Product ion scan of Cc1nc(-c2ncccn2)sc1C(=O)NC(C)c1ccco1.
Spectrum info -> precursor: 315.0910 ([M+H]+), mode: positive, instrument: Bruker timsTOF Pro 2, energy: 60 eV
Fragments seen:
peak_mz	70.9950	73.0107	79.0291	93.0451	95.0493	106.0401	118.0529	123.0015	134.0718	136.0094	137.0171	151.0326	176.0278	178.0439	204.0236	221.0496
rel. int.	23	31	23	16	24	75	10	14	24	7	24	7	19	100	14	8
label	-	-	C4H3N2+	-	C6H7O+	-	-	C5H3N2S+	-	-	C6H5N2S+	C7H7N2S+	C8H6N3S+	C8H8N3S+	C9H6N3OS+	C9H9N4OS+
Collision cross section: 173.6
